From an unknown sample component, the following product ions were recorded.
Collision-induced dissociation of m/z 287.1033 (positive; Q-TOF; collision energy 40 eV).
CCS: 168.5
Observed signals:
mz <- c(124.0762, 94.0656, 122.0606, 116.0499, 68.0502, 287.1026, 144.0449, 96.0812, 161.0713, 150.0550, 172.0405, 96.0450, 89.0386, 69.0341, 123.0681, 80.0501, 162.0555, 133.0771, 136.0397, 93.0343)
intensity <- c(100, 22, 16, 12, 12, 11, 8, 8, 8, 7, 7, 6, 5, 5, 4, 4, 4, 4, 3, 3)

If [M+H]+ is correct, the neutral compound is 287.1033 - 1.0073 = 286.0960 Da.
The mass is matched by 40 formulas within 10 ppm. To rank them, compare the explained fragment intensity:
C9H15N6O3P +5.9 ppm, 100%
C8H11FN8O3 +7.7 ppm, 100%
C15H14N2O4 +2.3 ppm, 98%
C12H15FN2O5 -1.7 ppm, 97%
C10H15ClN6O2 +5.3 ppm, 95%
Fragment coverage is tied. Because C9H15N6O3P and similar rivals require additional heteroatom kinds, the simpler C15H14N2O4 is chosen (+2.3 ppm; RDBE 10).
Subformula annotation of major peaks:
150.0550 C8H8NO2+, loss of C7H7NO2
124.0762 C7H10NO+, loss of C8H5NO3
122.0606 C7H8NO+, loss of C8H7NO3
116.0499 C8H6N+, loss of C7H9NO4
96.0812 C6H10N+, loss of C9H5NO4
96.0450 C5H6NO+, loss of C10H9NO3
94.0656 C6H8N+, loss of C9H7NO4
89.0386 C7H5+, loss of C8H10N2O4
68.0502 C4H6N+, loss of C11H9NO4
Proposed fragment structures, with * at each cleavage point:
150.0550 *C(=O)c1oc(C2CC2)nc1C
124.0762 *c1oc(C2CC2)nc1C
122.0606 *c1oc(C2CC2)nc1C
Formula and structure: C15H14N2O4; Cc1nc(C2CC2)oc1C(=O)Nc1cccc2c1OCO2
